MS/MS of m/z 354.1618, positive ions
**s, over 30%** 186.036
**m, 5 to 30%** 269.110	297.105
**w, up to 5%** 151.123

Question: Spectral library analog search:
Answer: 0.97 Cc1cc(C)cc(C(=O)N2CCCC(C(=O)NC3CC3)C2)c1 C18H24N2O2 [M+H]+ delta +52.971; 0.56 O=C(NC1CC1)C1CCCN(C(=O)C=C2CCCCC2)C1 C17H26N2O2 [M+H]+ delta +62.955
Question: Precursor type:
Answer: [M+H]+
Question: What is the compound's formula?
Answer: C17H21F2N3O3
Question: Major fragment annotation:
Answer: 297.105 C14H15F2N2O3+; 269.110 C13H15F2N2O2+; 186.036 C8H6F2NO2+; 151.123 C9H15N2+
Question: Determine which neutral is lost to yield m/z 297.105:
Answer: C3H7N
Question: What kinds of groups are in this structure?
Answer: amide, pyridine, piperidine
Question: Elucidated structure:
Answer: O=C(NC1CC1)C1CCCN(C(=O)c2cccnc2OCC(F)F)C1
Question: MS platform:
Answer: Orbitrap ID-X
Question: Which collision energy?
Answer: NCE 30
